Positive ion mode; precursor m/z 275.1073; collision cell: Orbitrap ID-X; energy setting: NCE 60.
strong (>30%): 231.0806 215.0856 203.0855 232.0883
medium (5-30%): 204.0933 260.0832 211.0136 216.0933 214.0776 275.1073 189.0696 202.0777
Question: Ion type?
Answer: [M+H]+
Question: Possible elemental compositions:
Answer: C7H17F2N4O3P (-2.2 ppm), C19H14O2 (+2.3 ppm), C11H15F5O2 (+2.9 ppm), C9H15FN6OS (-4.3 ppm); 16 CHNOPSFCl formulas within 5 ppm
Question: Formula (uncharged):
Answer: C19H14O2
Question: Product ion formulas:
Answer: 232.0883 C17H12O+, 231.0806 C17H11O+, 215.0856 C17H11+
Question: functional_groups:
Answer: ketone, methoxy, benzene ring, alkyne
Question: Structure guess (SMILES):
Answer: C=C=CC(=O)c1ccccc1C#Cc1ccc(OC)cc1
